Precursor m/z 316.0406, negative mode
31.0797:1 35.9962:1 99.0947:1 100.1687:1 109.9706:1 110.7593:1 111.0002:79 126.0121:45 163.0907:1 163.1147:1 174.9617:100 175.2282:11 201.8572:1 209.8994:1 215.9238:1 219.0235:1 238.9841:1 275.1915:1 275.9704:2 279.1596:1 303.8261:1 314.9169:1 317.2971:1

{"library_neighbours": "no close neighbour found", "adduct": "[M-H]-", "neutral_mass": "317.0489", "candidate_formulas": "C13H16ClNO4S (-3.1 ppm), C8H13F2N3O6S (-4.5 ppm), C10H11N3O9 (-5.2 ppm), C15H12NO5P (+8.1 ppm); 71 CHNOPSFCl formulas within 10 ppm", "formula": "C13H16ClNO4S", "precursor_ion": "C13H15ClNO4S-", "groups": "carboxylic acid, sulfonamide, benzene ring, pyrrolidine, aryl chloride", "smiles": "CCC1C(C(=O)O)CCN1S(=O)(=O)c1cccc(Cl)c1", "instrument": "Bruker timsTOF Pro 2", "collision_energy": "60 eV", "ccs": "174.4"}
